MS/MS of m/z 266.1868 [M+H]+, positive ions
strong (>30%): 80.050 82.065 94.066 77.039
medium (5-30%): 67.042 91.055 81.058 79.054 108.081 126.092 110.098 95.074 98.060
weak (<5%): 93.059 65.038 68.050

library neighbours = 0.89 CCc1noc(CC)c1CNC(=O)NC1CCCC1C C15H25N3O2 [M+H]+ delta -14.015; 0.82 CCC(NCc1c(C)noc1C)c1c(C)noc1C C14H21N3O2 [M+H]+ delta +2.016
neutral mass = 265.1790
formula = C14H23N3O2
groups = urea
smiles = CCc1noc(CC)c1CNC(=O)NC1CC(C)C1
instrument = Bruker timsTOF Pro 2
collision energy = 60 eV
ccs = 167.6
